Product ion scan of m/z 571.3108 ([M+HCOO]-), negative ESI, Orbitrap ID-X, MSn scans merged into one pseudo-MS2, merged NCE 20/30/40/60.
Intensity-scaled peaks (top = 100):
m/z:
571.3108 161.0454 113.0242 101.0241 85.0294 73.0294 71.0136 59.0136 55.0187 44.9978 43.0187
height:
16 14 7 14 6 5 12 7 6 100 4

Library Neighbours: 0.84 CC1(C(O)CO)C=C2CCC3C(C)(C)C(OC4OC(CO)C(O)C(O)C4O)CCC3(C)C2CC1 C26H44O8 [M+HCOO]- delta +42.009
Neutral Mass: 526.3142
Formula: C28H46O9
Smiles: C(C)(=O)OC(COC1OC(CO)C(O)C(O)C1O)C1(C)C=C2CCC3C(C)(C)C(O)CCC3(C)C2CC1
